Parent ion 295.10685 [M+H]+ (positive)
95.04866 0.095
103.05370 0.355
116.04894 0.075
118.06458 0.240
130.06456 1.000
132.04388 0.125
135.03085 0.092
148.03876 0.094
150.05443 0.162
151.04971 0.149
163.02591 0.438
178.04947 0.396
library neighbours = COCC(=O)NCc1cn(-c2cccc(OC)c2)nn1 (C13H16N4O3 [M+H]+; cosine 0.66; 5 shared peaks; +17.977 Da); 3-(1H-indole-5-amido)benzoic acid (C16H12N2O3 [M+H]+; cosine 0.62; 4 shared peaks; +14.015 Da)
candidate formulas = C15H16F2N2S (-2.2 ppm), C10H11FN8O2 (+2.3 ppm), C17H14N2O3 (-3.0 ppm), C11H19ClN2O5 (+4.5 ppm); 19 CHNOPSFCl formulas within 5 ppm
formula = C17H14N2O3
groups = lactam; phenol; methoxy; benzene ring
smiles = COc1cc2c(cc1O)N=CC1Cc3ccccc3N1C2=O
instrument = Orbitrap ID-X
collision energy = NCE 60%
